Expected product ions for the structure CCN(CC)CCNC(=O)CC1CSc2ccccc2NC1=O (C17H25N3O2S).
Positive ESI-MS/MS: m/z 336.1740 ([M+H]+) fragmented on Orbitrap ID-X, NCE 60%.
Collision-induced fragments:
+ [up to 5%]: 99.068 174.037 202.032
++ [5 to 30%]: 86.060 100.112 136.021 138.055 164.016 201.048 245.074
+++ [over 30%]: 150.037 178.032
